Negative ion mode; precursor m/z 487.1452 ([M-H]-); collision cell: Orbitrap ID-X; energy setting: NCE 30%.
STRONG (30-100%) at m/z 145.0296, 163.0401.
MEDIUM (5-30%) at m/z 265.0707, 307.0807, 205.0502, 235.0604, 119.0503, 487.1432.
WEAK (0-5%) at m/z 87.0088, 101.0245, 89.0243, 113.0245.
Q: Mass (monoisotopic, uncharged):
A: 488.1530
Q: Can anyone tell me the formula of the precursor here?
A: C21H27O13-
Q: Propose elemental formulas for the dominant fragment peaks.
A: 265.0707 C13H13O6-; 163.0401 C9H7O3-; 145.0296 C9H5O2-
Q: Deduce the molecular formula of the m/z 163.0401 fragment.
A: C9H7O3-
Q: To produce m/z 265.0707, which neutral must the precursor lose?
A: C8H14O7
Q: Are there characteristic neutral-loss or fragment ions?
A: 163.0401 = coumarate, 113.0245 = hexuronic-acid or hexose ring fragment
Q: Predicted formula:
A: C21H28O13
Q: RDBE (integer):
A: 8
Q: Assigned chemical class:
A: Cinnamic acids and derivatives / Hydroxycinnamic acids and derivatives
Q: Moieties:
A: ester, phenol, alcohol, glycoside, benzene ring
Q: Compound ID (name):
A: alpha-D-Glucopyranoside, beta-L-fructofuranosyl 6-O-[(2E)-3-(4-hydroxyphenyl)-1-oxo-2-propen-1-yl]-
Q: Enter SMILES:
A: O=C(C=Cc1ccc(O)cc1)OCC1OC(OC2(CO)OC(CO)C(O)C2O)C(O)C(O)C1O
